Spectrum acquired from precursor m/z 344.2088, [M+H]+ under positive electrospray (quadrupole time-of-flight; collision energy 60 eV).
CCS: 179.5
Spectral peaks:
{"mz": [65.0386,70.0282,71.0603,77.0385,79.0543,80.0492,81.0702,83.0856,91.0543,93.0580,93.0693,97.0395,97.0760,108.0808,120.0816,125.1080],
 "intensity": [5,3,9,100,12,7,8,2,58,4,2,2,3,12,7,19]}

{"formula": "C18H25N5O2", "groups": "amide, alkyne", "smiles": "C#CCCC1(CCC(=O)NC(C)c2nc(C3CCCCC3)no2)N=N1"}
